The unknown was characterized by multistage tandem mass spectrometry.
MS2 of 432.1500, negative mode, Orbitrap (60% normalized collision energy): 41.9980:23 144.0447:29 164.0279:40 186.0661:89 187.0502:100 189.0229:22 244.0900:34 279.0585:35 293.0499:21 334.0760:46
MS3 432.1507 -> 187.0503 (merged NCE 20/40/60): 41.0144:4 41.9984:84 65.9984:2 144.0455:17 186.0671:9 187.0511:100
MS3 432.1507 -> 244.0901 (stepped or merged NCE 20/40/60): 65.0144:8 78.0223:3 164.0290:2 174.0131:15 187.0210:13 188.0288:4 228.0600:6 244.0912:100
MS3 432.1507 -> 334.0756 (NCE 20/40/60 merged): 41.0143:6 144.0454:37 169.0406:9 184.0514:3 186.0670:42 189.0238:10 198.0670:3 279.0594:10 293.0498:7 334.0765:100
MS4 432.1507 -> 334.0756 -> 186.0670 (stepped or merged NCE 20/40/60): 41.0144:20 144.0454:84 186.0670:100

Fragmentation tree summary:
C23H22N5O2S- -(C10H8N2O2)-> C13H14N3S-
C23H22N5O2S- -(C6H10O)-> C17H12N5OS-
Adduct: [M-H]-
Formula: C23H23N5O2S
Smiles: CC(C)(C)CC(=O)Nc1cc(-c2cccs2)nn1-c1nc(=O)cc(-c2ccccc2)[nH]1
